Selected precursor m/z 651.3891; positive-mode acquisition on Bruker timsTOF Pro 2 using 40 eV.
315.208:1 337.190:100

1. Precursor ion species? [2M+Na]+
2. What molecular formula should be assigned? C19H26N2O2
